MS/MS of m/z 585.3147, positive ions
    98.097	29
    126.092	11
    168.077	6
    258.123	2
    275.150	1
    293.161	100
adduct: [2M+H]+
formula: C14H20N4O3
groups: amide; methoxy; secondary amine; pyridine; piperidine
name: 2-methoxy-5-(3-methylpiperidine-3-amido)pyridine-3-carboxamide
smiles: COc1ncc(NC(=O)C2(C)CCCNC2)cc1C(N)=O
instrument: Bruker timsTOF Pro 2
collision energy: stepped 20/40/60 eV
ccs: 243.3
